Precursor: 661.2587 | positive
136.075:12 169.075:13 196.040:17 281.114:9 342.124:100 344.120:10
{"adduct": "[2M+Na]+", "formula": "C16H21N3O2S", "groups": "amide; thioether; benzene ring; imidazole", "smiles": "CCn1c(SCC(=O)NCC2CCCO2)nc2ccccc21", "instrument": "Bruker timsTOF Pro 2", "collision_energy": "60 eV", "ccs": "250.7"}
